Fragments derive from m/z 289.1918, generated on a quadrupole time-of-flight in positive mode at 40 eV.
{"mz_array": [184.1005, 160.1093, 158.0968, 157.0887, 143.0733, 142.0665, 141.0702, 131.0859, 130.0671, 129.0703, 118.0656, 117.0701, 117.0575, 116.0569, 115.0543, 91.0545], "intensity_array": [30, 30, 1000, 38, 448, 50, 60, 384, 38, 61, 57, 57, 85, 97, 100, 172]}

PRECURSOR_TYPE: [M+H]+. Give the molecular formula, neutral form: C17H24N2O2. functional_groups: alcohol; methoxy; tertiary amine; nitrile; benzene ring; pyrrolidine. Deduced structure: COC1CC(CO)N(Cc2ccccc2C(C)(C)C#N)C1.
